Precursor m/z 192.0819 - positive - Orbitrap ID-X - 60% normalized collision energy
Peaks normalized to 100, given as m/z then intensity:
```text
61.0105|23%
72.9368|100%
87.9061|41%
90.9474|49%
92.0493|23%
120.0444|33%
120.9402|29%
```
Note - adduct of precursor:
[M+H-H2O]+
Molecular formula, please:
C11H12FNO2
Q: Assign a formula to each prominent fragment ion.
92.0493 C6H6N+
Inferred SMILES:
O=C(O)C1CCN(c2ccccc2F)C1
